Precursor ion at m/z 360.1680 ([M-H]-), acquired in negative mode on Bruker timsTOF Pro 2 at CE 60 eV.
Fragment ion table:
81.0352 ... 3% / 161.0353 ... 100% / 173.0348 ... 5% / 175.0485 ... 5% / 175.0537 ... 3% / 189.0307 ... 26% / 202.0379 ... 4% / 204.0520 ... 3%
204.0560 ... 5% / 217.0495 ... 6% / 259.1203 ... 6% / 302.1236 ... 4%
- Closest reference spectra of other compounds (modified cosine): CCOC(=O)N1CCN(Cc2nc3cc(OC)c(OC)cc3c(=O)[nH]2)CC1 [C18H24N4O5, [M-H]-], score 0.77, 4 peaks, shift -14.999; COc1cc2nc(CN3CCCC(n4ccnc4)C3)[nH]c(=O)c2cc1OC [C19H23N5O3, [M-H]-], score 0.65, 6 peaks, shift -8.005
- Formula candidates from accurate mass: C17H29ClFN3S (-0.5 ppm), C17H23N5O4 (+0.8 ppm), C17H26ClF2N3O (+5.6 ppm), C17H23F4N3O (-6.8 ppm); 52 CHNOPSFCl formulas within 10 ppm
- Which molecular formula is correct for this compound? C17H23N5O4
- Main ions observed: 302.1236 C14H16N5O3-; 259.1203 C13H15N4O2-; 189.0307 C9H5N2O3-; 173.0348 C9H5N2O2-; 161.0353 C8H5N2O2-
- Which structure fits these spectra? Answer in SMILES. COc1cc2nc(CN3CCN(CC(N)=O)CC3)[nH]c(=O)c2cc1OC
